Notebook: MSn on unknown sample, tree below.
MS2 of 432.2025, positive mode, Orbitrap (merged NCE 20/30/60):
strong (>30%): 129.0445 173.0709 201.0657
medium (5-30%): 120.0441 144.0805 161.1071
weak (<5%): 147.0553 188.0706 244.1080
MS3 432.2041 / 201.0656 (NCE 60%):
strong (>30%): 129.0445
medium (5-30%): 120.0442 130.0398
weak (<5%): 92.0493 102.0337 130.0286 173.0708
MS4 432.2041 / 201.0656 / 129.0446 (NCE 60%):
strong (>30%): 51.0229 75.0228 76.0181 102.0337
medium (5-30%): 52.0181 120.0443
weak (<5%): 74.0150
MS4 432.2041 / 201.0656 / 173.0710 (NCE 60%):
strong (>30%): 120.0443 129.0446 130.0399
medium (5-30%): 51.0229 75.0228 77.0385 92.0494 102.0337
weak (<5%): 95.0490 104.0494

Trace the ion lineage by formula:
C24H26N5O3+, minus C13H17N3O gives C11H9N2O2+, minus C3H4O2 gives C8H5N2+
C24H26N5O3+, minus C13H17N3O gives C11H9N2O2+, minus CO gives C10H9N2O+
1. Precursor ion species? [M+H]+
2. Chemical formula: C24H25N5O3
3. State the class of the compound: Organic acids and derivatives / Carboxylic acids and derivatives
4. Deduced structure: CC(NC(=O)C(C)n1cnc2ccccc2c1=O)C(=O)NCCc1c[nH]c2ccccc12
5. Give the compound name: (2S)-N-[2-(1H-indol-3-yl)ethyl]-2-[2-(4-oxoquinazolin-3-yl)propanoylamino]propanamide
